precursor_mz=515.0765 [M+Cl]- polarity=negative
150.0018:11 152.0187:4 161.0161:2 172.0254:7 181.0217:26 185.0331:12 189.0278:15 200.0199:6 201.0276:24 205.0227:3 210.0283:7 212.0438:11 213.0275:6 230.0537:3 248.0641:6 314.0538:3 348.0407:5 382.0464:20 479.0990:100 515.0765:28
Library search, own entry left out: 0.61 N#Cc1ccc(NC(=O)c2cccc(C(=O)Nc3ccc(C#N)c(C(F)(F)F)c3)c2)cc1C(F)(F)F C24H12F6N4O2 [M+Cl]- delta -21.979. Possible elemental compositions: C18H18ClFN8O5 (-0.4 ppm), C21H19F3N4O4S (-1.7 ppm), C15H18F6N4O7 (-1.8 ppm), C16H23ClFN6O6P (-3.8 ppm); 223 CHNOPSFCl formulas within 5 ppm. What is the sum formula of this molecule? C21H19F3N4O4S. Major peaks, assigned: 479.0990 C21H18F3N4O4S-; 212.0438 C9H5F3N3-; 201.0276 C8H4F3N2O-; 189.0278 C7H4F3N2O-; 185.0331 C8H4F3N2-; 181.0217 C8H3F2N2O-; 150.0018 C7H4NOS-. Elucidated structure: Cc1cc(CSc2ccccc2C(=O)NCCNc2ccc(C(F)(F)F)cc2[N+](=O)[O-])on1. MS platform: Orbitrap ID-X. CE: NCE 15/20/60 merged.
